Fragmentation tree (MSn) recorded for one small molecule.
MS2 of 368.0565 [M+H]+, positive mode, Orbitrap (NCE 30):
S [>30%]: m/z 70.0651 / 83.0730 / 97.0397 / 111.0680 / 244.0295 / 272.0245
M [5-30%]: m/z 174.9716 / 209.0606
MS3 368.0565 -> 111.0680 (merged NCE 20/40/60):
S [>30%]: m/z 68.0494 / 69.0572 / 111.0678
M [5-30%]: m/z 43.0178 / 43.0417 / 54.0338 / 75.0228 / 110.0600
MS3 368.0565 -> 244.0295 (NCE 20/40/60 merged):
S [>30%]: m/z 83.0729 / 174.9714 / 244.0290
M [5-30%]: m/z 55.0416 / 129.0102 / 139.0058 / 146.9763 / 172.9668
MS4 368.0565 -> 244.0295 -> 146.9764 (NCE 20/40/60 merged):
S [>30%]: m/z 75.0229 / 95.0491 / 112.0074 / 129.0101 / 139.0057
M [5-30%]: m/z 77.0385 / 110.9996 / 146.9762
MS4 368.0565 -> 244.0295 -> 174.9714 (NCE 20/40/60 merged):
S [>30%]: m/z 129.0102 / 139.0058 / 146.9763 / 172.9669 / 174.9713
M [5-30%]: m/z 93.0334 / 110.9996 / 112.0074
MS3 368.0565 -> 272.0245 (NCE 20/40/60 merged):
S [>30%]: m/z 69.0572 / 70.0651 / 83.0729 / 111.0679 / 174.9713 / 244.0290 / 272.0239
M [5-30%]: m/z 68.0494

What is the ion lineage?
C16H16Cl2N3O3+ -(C10H7Cl2N2O2)-> C6H9NO+
C16H16Cl2N3O3+ -(C5H4N2O2)-> C11H12Cl2NO+ -(C5H7NO)-> C6H5Cl2+
C16H16Cl2N3O3+ -(C5H4N2O2)-> C11H12Cl2NO+ -(C4H7N)-> C7H5Cl2O+
C16H16Cl2N3O3+ -(C4H4N2O)-> C12H12Cl2NO2+
Best-fit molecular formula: C16H15Cl2N3O3
Top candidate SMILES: O=C(COc1ccc(Cl)cc1Cl)N1CCC(Oc2ccncn2)C1
